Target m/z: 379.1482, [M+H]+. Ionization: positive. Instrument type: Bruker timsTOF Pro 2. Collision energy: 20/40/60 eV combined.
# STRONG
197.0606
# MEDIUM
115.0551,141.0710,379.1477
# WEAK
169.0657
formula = C22H22N2O2S
smiles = Cc1cnc(C2CCN(C(=O)c3ccc(Oc4ccccc4)cc3)CC2)s1
